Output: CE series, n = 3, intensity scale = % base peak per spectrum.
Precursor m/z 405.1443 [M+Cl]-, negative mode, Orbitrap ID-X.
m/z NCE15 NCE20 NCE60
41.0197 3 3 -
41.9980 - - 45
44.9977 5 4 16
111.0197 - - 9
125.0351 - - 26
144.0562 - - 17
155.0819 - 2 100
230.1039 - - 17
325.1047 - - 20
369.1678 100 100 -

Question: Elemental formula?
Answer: C18H22N6O3
Question: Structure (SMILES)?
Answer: CCC1(CC)NC(=O)N(CC(=O)NCc2ccnc(-n3ccnc3)c2)C1=O
Question: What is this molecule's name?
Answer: 2-(4,4-diethyl-2,5-dioxoimidazolidin-1-yl)-N-{[2-(1H-imidazol-1-yl)pyridin-4-yl]methyl}acetamide
